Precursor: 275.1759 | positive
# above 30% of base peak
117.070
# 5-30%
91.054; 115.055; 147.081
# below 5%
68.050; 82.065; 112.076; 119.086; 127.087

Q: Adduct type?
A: [M+H]+
Q: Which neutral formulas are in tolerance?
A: C9H22N8S (-0.7 ppm), C16H22N2O2 (+1.8 ppm), C14H27O3P (-4.2 ppm), C11H23ClN6 (+4.9 ppm); 8 CHNOPSFCl formulas within 10 ppm
Q: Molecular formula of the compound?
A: C16H22N2O2
Q: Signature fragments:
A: 91.054 = benzyl/tropylium
Q: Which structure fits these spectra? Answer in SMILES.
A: C1(CC(N)=O)CCN(Cc2cccc3c2CCOC3)C1
Q: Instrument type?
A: Bruker timsTOF Pro 2
Q: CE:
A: 40 eV
Q: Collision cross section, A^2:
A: 164.4
